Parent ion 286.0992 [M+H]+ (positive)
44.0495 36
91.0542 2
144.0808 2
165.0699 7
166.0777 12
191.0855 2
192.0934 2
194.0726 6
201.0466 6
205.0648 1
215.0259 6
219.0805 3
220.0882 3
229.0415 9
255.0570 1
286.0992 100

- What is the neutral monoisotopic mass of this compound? 285.0920
- Determine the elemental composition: C17H16ClNO
- What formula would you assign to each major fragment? 229.0415 C14H10ClO+; 215.0259 C13H8ClO+; 201.0466 C13H10Cl+; 194.0726 C11H13ClN+; 166.0777 C13H10+; 165.0699 C13H9+; 44.0495 C2H6N+
- Product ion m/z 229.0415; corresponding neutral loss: C3H7N
- Annotation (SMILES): CN1CC2c3ccccc3Oc3ccc(Cl)cc3C2C1
- Name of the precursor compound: Asenapine
- Instrument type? Orbitrap ID-X
- CE: NCE 20/45/60 merged
